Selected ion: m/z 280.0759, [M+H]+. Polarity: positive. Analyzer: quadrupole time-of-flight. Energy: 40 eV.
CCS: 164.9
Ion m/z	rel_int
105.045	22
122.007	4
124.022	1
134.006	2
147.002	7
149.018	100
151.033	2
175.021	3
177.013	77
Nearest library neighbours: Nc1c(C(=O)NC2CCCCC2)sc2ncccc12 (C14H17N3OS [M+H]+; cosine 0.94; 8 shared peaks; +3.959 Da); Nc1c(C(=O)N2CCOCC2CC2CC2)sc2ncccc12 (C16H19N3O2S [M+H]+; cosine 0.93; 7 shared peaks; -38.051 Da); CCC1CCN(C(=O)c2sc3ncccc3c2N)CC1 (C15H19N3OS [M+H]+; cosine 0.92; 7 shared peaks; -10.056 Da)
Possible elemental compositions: C8H16ClF2NO5 (+0.4 ppm), C12H10F5NO (+1.3 ppm), C12H13N3O3S (+3.1 ppm); 40 CHNOPSFCl formulas within 10 ppm
So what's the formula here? C12H13N3O3S
Peak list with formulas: 177.013 C8H5N2OS+, 149.018 C7H5N2S+, 147.002 C7H3N2S+
Candidate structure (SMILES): COC(=O)CCNC(=O)c1sc2ncccc2c1N
